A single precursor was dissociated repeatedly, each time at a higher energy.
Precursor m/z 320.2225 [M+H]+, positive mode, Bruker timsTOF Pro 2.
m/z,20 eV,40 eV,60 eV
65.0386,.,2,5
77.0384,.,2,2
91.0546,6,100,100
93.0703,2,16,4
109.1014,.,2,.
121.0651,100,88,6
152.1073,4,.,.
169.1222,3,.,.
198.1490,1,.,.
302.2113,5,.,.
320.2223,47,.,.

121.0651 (C8H9O+) rules the low-energy spectrum, and 91.0546 (C7H7+) rules the high-energy one.
- Write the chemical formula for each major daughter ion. 121.0651 C8H9O+; 93.0703 C7H9+; 91.0546 C7H7+
- Neutral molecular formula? C19H29NO3
- Any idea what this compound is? N-[(2-methoxyphenyl)methyl]-N-methyl-2-[2-(propan-2-yl)oxan-4-yl]acetamide
- Elucidated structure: COc1ccccc1CN(C)C(=O)CC1CCOC(C(C)C)C1
